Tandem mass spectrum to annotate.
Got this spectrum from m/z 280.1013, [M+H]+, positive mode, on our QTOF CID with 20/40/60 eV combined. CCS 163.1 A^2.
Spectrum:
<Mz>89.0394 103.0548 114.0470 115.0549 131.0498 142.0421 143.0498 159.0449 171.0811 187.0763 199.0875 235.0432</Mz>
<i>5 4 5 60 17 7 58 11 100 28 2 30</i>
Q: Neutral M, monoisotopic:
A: 279.0929
Q: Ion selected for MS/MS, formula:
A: C14H18NO3S+
Q: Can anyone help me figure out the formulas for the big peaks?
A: 235.0432 C12H11O3S+, 171.0811 C12H11O+, 143.0498 C10H7O+, 142.0421 C10H6O+, 115.0549 C9H7+
Q: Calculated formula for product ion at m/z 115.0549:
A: C9H7+
Q: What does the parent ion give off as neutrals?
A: C2H7N (dimethylamine or ethylamine) to 235.0432
Q: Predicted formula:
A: C14H17NO3S
Q: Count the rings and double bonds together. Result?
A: 7
Q: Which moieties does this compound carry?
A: sulfonamide, benzene ring
Q: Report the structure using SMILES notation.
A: CCOc1ccc2cc(S(=O)(=O)N(C)C)ccc2c1
